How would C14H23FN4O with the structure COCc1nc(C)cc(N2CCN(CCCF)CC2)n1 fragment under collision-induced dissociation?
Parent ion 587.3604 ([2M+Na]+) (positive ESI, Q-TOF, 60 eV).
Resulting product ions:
263.186: I = 100 C14H23N4O+
148.085: I = 12 C6H11N3Na+
208.145: I = 7 C11H18N3O+
180.112: I = 3
CCS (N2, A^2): 267.2
